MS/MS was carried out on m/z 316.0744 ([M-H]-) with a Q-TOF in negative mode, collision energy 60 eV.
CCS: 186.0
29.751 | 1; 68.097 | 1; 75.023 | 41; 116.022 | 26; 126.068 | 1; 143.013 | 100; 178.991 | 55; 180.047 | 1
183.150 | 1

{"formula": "C17H16ClNO3", "fragments": "178.991 C9H4ClO2-, 143.013 C9H3O2-", "rdbe": "10", "smiles": "O=C(NC(C1CC1)C1CC1)c1cc(=O)c2cc(Cl)ccc2o1", "name": "6-chloro-N-(dicyclopropylmethyl)-4-oxo-4H-chromene-2-carboxamide"}
